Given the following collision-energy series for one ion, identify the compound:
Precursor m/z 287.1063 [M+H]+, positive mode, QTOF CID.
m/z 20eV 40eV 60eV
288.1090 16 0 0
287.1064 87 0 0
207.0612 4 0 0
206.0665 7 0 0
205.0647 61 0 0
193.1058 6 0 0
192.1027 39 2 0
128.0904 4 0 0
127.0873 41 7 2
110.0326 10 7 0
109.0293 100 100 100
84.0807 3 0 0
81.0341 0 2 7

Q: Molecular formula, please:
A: C12H18N2O4S
Q: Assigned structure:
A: Cc1ccoc1C(=O)N1CCCC(NS(C)(=O)=O)C1
